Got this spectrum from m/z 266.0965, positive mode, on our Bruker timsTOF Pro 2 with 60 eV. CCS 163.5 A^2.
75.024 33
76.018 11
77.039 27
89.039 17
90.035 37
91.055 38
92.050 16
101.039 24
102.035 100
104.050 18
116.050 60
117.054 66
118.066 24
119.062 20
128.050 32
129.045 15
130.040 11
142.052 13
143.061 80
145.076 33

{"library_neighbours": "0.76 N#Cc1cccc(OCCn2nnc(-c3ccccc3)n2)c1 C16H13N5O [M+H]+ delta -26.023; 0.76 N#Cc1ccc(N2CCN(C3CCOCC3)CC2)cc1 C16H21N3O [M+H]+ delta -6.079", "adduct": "[M+H]+", "formula": "C12H15N3O2S", "precursor_ion": "C12H16N3O2S+", "fragments": "143.061 C9H7N2+; 116.050 C8H6N+; 102.035 C7H4N+", "diagnostic_ions": "77.039 = phenyl", "smiles": "N#Cc1ccc(NCCN2CCCS2(=O)=O)cc1"}
